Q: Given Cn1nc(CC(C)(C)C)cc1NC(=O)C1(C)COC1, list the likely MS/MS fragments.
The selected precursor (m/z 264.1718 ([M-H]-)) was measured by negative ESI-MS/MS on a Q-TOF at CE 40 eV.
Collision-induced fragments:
above 30% of base peak: 162.067 [C8H8N3O-], 177.091, 204.151 [C12H18N3-], 234.162 [C13H20N3O-]
5-30%: 147.079, 189.127, 218.130 [C12H16N3O-]
below 5%: 95.037 [C5H5NO-], 132.057 [C7H6N3-], 192.079 [C9H10N3O2-], 204.115 [C11H14N3O-], 207.100 [C10H13N3O2-], 264.173 [C14H22N3O2-]
